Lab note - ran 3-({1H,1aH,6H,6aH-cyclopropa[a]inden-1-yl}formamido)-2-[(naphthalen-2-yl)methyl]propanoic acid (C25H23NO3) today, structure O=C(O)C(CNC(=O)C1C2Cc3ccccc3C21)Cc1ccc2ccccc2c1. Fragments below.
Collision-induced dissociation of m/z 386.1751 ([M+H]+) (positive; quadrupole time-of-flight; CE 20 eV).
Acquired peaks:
LARGE	157.065, 195.081, 212.108, 183.081
MEDIUM	174.092, 230.119, 368.165, 386.176, 129.071
SMALL	186.093
Collision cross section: 188.4
